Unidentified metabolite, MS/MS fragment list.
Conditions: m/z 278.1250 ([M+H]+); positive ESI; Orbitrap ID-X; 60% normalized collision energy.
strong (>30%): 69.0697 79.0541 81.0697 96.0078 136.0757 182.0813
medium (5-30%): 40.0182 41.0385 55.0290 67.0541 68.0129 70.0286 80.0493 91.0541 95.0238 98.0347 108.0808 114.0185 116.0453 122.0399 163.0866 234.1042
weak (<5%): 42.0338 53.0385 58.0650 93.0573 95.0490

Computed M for [M+H]+: 278.1250 - 1.0073 = 277.1177
5 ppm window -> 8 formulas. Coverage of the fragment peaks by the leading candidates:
C12H15N5O3 +0.8 ppm, 98%
C10H17F2N5S +1.6 ppm, 63%
C9H16FN5O4 -3.3 ppm, 93%
C7H16ClN9O +3.9 ppm, 78%
Taking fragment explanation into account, C12H15N5O3 ranks highest (+0.8 ppm; RDBE 8).
Fragments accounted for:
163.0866 C9H11N2O+, loss of C3H5N3O2
136.0757 C8H10NO+, loss of C4H6N4O2
98.0347 C3H4N3O+, loss of C9H12N2O2
96.0078 C4H2NO2+, loss of C8H14N4O
80.0493 C5H6N+, loss of C7H10N4O3
70.0286 C3H4NO+, loss of C9H12N4O2
69.0697 C5H9+, loss of C7H7N5O3
68.0129 C3H2NO+, loss of C9H14N4O2
67.0541 C5H7+, loss of C7H9N5O3
Cleavage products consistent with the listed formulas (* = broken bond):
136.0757 *c1coc(C2CCCC2)n1
98.0347 *Cc1nc(=O)[nH][nH]1
96.0078 *C(=O)c1coc(*)n1
70.0286 *c1coc(*)n1
With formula C12H15N5O3, the structure that explains the spectrum is O=C(NCc1nc(=O)[nH][nH]1)c1coc(C2CCCC2)n1.
